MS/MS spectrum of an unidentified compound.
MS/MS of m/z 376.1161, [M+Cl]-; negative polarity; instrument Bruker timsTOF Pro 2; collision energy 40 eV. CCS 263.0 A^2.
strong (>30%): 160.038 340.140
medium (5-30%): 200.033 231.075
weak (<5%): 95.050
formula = C15H18F3N5O
smiles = Cc1nnc(CN(C)CC(=O)Nc2cccc(C(F)(F)F)c2)n1C
